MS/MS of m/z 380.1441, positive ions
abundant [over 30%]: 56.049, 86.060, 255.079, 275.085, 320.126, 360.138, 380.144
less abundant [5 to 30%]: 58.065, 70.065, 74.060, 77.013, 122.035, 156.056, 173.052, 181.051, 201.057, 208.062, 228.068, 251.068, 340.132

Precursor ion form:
[M+H]+
Formulas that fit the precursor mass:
C16H16F3N7O (-0.1 ppm), C20H26ClNO2S (-1.2 ppm), C13H29Cl2FN3O2P (+2.6 ppm), C14H26F4NO2PS (+2.7 ppm), C11H26ClN3O9 (+2.8 ppm); 52 CHNOPSFCl formulas within 5 ppm
Formula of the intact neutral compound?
C16H16F3N7O
Ion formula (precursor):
C16H17F3N7O+
Which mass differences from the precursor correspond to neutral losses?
FH (hydrogen fluoride) to 360.138
Q: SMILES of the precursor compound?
N#Cc1cnc(Nc2cc(NCC3CNCCO3)c(C(F)(F)F)cn2)cn1
Which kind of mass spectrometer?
Orbitrap ID-X, MSn scans merged into one pseudo-MS2
Energy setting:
NCE 20/30/40/60 merged
